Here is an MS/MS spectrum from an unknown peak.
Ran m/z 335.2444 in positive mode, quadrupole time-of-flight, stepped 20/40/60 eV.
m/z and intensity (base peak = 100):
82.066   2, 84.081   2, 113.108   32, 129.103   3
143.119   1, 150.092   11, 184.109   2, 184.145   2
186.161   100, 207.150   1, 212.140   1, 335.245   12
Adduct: [M+H]+
Formula: C18H30N4O2
Smiles: CCNC(=O)CN1CCCN(C(=O)c2cc(CC(C)C)c[nH]2)CC1
